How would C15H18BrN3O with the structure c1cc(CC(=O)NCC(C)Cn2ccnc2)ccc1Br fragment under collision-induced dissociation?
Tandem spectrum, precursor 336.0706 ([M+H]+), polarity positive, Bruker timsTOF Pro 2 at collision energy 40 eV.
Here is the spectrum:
72.082 : 7% (C4H10N+) | 168.965 : 100% (C7H6Br+) | 213.986 : 6% (C8H9BrNO+) | 268.034 : 22% (C12H15BrNO+)
Ion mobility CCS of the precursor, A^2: 171.8
